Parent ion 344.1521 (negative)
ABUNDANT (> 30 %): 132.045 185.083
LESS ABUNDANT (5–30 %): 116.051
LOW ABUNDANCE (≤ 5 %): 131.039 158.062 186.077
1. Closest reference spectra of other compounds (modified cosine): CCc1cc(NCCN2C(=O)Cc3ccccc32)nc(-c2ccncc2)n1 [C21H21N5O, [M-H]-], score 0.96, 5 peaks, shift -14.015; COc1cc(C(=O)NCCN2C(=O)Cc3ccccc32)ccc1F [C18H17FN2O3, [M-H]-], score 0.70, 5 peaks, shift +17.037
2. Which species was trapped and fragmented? [M-H]-
3. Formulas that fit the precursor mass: C20H19N5O (+1.2 ppm), C19H23NO5 (+5.1 ppm), C13H28FNO6S (-8.0 ppm); 47 CHNOPSFCl formulas within 10 ppm
4. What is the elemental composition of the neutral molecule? C20H19N5O
5. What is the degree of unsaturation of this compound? 14
6. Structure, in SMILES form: C(CN1C(=O)Cc2ccccc21)Nc1cc(C)nc(-c2ccncc2)n1
7. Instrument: Bruker timsTOF Pro 2
8. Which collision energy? 40 eV
9. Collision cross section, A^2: 192.3
